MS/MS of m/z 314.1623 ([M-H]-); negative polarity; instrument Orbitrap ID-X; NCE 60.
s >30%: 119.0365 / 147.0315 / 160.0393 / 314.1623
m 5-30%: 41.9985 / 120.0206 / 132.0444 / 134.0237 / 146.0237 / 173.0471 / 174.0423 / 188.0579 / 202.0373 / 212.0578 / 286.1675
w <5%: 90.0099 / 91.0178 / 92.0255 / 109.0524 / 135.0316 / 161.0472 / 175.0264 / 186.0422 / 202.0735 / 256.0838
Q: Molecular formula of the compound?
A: C16H21N5O2
Q: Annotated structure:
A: CC(C)(C)C1CCN(C(=O)c2nc3cncnc3[nH]c2=O)CC1
